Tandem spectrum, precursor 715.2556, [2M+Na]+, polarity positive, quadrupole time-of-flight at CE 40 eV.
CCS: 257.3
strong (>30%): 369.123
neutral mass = 346.1329
formula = C18H19FN2O4
